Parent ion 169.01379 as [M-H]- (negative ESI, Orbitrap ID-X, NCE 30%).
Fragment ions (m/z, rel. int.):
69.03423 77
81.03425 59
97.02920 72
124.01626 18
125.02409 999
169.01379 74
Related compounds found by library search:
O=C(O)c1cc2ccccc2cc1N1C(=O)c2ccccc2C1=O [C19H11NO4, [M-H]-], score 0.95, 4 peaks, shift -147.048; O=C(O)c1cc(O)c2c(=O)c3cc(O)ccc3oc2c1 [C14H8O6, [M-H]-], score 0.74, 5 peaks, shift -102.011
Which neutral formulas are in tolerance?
C5H8F2O2S (-1.4 ppm), C7H6O5 (-2.7 ppm)
Suggest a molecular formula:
C7H6O5
Interpreted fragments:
125.02409 C6H5O3-; 97.02920 C5H5O2-; 81.03425 C5H5O-
Based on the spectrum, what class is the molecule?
Benzenoids > Benzene and substituted derivatives > Benzoic acids and derivatives
Any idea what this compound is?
Gallic acid
Report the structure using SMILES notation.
O=C(O)c1cc(O)c(O)c(O)c1
